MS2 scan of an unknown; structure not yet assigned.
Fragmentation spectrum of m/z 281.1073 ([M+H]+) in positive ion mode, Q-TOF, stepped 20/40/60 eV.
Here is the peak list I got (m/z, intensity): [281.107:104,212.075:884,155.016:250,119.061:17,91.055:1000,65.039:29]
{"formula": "C12H16N4O2S", "smiles": "Cc1ccc(S(=O)(=O)N(C)CCn2cnnc2)cc1", "name": "N,4-dimethyl-N-[2-(4H-1,2,4-triazol-4-yl)ethyl]benzene-1-sulfonamide"}
